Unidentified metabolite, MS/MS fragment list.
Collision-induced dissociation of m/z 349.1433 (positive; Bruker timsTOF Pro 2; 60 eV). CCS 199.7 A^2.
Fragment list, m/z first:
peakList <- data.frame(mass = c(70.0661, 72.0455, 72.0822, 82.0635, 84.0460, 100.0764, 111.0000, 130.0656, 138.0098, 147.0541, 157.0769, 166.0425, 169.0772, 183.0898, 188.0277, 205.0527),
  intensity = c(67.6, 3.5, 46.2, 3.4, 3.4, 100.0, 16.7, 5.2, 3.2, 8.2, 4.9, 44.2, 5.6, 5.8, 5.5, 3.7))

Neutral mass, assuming [M+H]+: 349.1433 - 1.0073 = 348.1360 Da.
Formula: C17H21ClN4O2, +2.1 ppm, RDBE 9 (one of 83 candidates at 10 ppm).
Interpretation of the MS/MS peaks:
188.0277 C11H7ClN+, loss of C6H15N3O2
157.0769 C10H9N2+, loss of C7H13ClN2O2
147.0541 C8H7N2O+, loss of C9H15ClN2O
111.0000 C6H4Cl+, loss of C11H18N4O2
100.0764 C5H10NO+, loss of C12H12ClN3O; methylene-morpholinium
72.0822 C4H10N+, loss of C13H12ClN3O2
70.0661 C4H8N+, loss of C13H14ClN3O2
Fragment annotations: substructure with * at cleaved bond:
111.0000 *c1cccc(Cl)c1
100.0764 *C1CN(C)CCO1
72.0822 *CCN(C)C*
70.0661 *CCN(C)C*
Compound: CCc1c(NC(=O)C2CN(C)CCO2)cnn1-c1cccc(Cl)c1; Formula: C17H21ClN4O2
